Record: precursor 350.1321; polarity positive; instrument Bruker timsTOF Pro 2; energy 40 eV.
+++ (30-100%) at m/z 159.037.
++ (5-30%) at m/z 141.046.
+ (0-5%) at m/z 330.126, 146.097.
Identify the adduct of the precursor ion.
[M+H]+
Neutral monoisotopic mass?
349.1238
Formula, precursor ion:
C17H18F2N3O3+
Looking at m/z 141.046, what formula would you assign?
C6H6FN2O+
Neutral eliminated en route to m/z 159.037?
C11H13NO2
What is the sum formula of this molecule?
C17H17F2N3O3
Top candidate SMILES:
Cn1ncc(C(=O)N2CCC(C(=O)O)(c3ccccc3)C2)c1C(F)F
Annotated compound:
1-[5-(difluoromethyl)-1-methyl-1H-pyrazole-4-carbonyl]-3-phenylpyrrolidine-3-carboxylic acid
